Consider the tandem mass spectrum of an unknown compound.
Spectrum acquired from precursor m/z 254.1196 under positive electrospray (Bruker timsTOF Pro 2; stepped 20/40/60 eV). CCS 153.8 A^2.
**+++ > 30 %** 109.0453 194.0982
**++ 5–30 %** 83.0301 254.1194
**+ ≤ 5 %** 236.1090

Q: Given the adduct [M+H]+, what is the neutral mass? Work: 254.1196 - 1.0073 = 253.1123 Da.
Exam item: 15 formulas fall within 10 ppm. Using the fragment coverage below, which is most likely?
C13H16FNO3 +3.6 ppm, 90%
C11H13F2N5 -6.2 ppm, 59%
C6H13F2N7O2 +9.7 ppm, 88%
C13H16FNO3 (+3.6 ppm, RDBE 6) gives the best fit to the product ions.
Interpreting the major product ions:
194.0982 C11H13FNO+, loss of C2H4O2
109.0453 C7H6F+, loss of C6H11NO3; fluorobenzyl
Product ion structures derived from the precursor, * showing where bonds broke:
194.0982 *C1CC(O)CN1Cc1cccc(F)c1
109.0453 *Cc1cccc(F)c1
These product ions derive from C1C(O)CN(Cc2cccc(F)c2)C1C(=O)OC, molecular formula C13H16FNO3.
The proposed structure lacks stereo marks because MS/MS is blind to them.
